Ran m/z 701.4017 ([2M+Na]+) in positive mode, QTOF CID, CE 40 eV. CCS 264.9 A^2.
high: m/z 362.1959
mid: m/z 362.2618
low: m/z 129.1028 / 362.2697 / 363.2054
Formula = C19H25N5O
Fragments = 362.1959 C19H25N5NaO+; 129.1028 C6H13N2O+
Name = 1-benzyl-N-(4-cyclopropyl-5-methyl-4H-1,2,4-triazol-3-yl)piperidine-3-carboxamide
Smiles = Cc1nnc(NC(=O)C2CCCN(Cc3ccccc3)C2)n1C1CC1
